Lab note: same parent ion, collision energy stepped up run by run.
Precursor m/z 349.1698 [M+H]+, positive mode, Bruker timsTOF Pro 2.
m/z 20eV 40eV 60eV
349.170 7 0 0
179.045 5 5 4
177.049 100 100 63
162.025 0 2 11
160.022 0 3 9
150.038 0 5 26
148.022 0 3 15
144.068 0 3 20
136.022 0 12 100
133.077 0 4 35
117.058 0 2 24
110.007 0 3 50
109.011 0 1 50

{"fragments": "177.049 C9H9N2S+; 162.025 C8H6N2S+; 148.022 C8H6NS+; 144.068 C9H8N2+; 133.077 C8H9N2+", "formula": "C17H24N4O2S", "smiles": "CCOC(=O)NC1CCCN(Cc2cn(C)nc2-c2cccs2)C1"}
